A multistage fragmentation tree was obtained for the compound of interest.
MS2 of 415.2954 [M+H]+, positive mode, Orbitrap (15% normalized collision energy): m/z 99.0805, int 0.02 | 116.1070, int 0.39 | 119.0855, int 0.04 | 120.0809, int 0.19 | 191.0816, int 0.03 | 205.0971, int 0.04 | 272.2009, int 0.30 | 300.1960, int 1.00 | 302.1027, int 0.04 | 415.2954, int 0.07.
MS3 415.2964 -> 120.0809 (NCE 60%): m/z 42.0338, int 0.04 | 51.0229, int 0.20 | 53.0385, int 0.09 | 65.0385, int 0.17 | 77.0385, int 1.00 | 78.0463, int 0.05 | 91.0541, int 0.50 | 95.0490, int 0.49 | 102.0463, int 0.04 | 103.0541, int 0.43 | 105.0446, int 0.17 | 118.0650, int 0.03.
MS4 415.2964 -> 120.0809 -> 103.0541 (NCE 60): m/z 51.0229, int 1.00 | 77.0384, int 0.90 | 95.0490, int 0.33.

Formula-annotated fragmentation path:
C25H39N2O3+ -(C17H29NO3)-> C8H10N+ -(H3N)-> C8H7+
{"formula": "C25H38N2O3", "class": "Organic acids and derivatives > Carboxylic acids and derivatives", "smiles": "CC(C)C1CCC(C(=O)NC(Cc2ccccc2)C(=O)NCC2CCOCC2)CC1", "name": "trans-N-[(2R)-1-(oxan-4-ylmethylamino)-1-oxo-3-phenylpropan-2-yl]-4-propan-2-ylcyclohexane-1-carboxamide"}
